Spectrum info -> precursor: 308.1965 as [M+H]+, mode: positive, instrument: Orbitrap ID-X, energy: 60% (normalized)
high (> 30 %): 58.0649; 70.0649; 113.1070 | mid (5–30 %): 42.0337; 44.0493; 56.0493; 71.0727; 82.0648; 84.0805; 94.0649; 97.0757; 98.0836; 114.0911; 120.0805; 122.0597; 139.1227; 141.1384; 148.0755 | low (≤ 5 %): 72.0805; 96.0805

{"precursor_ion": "C16H26N3O3+", "formula": "C16H25N3O3", "rdbe": "6", "groups": "amide; alcohol; tertiary amine; benzene ring; piperazine", "smiles": "CC(=O)Nc1ccc(OCC(O)CN2CCN(C)CC2)cc1"}
